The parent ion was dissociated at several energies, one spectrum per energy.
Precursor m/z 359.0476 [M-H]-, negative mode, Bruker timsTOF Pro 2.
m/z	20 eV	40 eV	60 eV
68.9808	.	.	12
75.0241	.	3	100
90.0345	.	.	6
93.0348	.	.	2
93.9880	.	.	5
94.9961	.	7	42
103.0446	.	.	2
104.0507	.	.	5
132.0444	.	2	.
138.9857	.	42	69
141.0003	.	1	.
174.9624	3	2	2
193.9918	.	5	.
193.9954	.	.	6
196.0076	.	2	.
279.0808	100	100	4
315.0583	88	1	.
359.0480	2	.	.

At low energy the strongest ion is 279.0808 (C13H15N2O3S-), but at high energy 75.0241 (C6H3-) outgrows it.
{"fragments": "315.0583 C13H16ClN2O3S-, 279.0808 C13H15N2O3S-, 138.9857 C6H3O2S-, 75.0241 C6H3-", "formula": "C14H17ClN2O5S", "smiles": "O=C(O)c1ccc(S(=O)(=O)NCC(=O)N2CCCCC2)cc1Cl", "name": "2-chloro-4-{[2-oxo-2-(piperidin-1-yl)ethyl]sulfamoyl}benzoic acid"}
